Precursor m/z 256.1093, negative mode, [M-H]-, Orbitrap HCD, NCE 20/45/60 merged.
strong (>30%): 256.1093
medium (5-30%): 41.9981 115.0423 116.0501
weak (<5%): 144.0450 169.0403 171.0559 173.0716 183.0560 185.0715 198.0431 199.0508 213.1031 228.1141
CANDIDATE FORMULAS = C14H15N3O2 (+0.6 ppm), C11H19ClF3N (+3.0 ppm), C8H21Cl2N5 (-3.2 ppm), C11H16FN3O3 (-3.9 ppm), C9H16ClN7 (+3.9 ppm); 8 CHNOPSFCl formulas within 5 ppm
FORMULA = C14H15N3O2
FRAGMENTS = 173.0716 C10H9N2O-; 116.0501 C8H6N-; 115.0423 C8H5N-; 41.9981 CNO-
GROUPS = amide, lactam, benzene ring, indole
SMILES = O=C1CN(C(=O)c2ccc3cc[nH]c3c2)CCCN1
